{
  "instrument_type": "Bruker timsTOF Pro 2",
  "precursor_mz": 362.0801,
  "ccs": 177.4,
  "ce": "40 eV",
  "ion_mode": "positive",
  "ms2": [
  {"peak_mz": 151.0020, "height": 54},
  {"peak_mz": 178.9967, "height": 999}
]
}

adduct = [M+H]+
neutral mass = 361.0719
formula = C17H16FN3OS2
fragments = 178.9967 C9H4FOS+, 151.0020 C8H4FS+
smiles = O=C(c1cc2cc(F)ccc2s1)N1CCCN(c2nccs2)CC1
